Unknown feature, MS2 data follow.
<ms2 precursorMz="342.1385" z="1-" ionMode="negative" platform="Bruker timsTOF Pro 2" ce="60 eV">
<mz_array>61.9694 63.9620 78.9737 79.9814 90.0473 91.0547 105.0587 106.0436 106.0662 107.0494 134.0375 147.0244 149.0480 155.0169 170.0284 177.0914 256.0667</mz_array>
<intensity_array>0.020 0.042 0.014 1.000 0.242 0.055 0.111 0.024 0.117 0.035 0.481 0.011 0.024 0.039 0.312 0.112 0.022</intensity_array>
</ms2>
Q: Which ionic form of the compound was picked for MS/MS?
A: [M-H]-
Q: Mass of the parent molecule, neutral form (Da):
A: 343.1453
Q: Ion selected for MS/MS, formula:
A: C16H24NO5S-
Q: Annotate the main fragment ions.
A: 170.0284 C7H8NO2S-, 134.0375 C8H6O2-, 79.9814 H2NO2S-
Q: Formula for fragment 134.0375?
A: C8H6O2-
Q: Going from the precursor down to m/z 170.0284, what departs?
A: C9H16O3
Q: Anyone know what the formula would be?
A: C16H25NO5S
Q: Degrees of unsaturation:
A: 5
Q: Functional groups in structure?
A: ester; alcohol; sulfonamide; benzene ring
Q: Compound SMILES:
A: Cc1ccc(S(=O)(=O)NCC(O)C(C)C)cc1C(=O)OC(C)C
